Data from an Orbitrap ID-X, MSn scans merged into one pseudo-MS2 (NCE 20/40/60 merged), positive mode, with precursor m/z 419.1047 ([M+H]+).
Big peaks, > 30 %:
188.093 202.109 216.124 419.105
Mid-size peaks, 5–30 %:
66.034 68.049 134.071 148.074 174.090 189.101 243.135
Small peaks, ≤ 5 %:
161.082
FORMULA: C18H19ClN6O2S
SMILES: n1nc(C2CC2)n2ncc(N3CCN(S(=O)(=O)c4cccc(Cl)c4)CC3)cc12
NAME: 1-(3-CHLOROBENZENESULFONYL)-4-{3-CYCLOPROPYL-[1,2,4]TRIAZOLO[4,3-B]PYRIDAZIN-7-YL}PIPERAZINE
